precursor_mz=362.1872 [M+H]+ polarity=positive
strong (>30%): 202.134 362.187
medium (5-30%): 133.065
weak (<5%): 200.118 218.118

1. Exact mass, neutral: 361.1790
2. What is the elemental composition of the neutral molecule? C22H23N3O2
3. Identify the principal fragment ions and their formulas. 202.134 C12H16N3+; 133.065 C9H9O+
4. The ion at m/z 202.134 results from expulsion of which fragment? C10H8O2
5. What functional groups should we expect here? amide, aniline nitrogen, nitrile, benzene ring
6. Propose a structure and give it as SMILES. N#Cc1ccccc1N1CCCN(C(=O)Cc2ccc3c(c2)CCO3)CC1
7. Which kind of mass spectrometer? Bruker timsTOF Pro 2
8. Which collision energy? 20 eV
9. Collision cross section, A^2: 187.3
